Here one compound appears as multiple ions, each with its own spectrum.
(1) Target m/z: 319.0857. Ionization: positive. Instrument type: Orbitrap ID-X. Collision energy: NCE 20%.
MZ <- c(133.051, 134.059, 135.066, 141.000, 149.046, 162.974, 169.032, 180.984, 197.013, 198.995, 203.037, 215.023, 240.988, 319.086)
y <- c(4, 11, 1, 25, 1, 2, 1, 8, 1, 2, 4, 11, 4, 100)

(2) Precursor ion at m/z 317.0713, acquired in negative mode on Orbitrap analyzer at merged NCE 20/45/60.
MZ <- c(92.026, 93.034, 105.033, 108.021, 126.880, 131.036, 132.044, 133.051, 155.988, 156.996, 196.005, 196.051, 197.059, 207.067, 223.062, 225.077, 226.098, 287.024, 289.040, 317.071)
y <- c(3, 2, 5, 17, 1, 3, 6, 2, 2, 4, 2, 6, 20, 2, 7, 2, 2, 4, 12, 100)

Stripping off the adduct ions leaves 318.0784 from 319.0857 as [M+H]+, 318.0786 from 317.0713 as [M-H]-.
- What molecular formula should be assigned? C14H14N4O3S
- Note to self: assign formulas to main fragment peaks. from the [M-H]- precursor, 289.040 C12H9N4O3S-, 287.024 C12H7N4O3S-, 156.996 C6H5O3S-, 132.044 C6H4N4-
- Connectivity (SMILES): CCOc1ccccc1S(=O)(=O)Nc1cnc2ccnn2c1
